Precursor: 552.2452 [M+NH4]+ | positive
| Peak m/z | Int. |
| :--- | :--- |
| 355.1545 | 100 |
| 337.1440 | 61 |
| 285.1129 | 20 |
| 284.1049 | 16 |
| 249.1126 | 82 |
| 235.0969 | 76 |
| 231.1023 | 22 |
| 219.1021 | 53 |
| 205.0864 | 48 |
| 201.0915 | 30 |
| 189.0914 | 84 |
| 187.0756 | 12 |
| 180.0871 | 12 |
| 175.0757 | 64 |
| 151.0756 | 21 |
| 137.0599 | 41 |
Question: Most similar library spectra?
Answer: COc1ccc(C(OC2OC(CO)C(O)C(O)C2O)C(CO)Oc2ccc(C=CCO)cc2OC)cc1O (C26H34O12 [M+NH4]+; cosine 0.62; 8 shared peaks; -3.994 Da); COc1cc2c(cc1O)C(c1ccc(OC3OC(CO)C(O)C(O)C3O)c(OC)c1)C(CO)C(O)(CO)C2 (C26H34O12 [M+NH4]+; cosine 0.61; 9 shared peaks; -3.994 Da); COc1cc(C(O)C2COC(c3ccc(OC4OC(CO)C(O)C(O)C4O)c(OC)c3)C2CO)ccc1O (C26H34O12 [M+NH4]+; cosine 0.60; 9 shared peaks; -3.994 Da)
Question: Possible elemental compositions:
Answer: C25H34ClF3N2O5 (+1.0 ppm), C23H31ClN8O5 (+1.5 ppm), C27H34O11 (+2.4 ppm), C18H36F5N2O8P (-2.9 ppm), C23H31ClF4N6O2 (-3.6 ppm); 217 CHNOPSFCl formulas within 5 ppm
Question: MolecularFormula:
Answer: C27H34O11
Question: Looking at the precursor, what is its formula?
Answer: C27H38NO11+
Question: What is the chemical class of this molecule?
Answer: Lignans, neolignans and related compounds / Lignan glycosides
Question: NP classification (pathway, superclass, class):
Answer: Shikimates and Phenylpropanoids; Lignans; Furofuranoid lignans
Question: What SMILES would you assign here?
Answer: COc1ccc(C2OCC3C(c4ccc(OC5OC(CO)C(O)C(O)C5O)c(OC)c4)OCC23)cc1OC
Question: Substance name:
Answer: Phillyrin
Question: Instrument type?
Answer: Orbitrap ID-X
Question: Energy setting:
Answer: 20% (normalized)
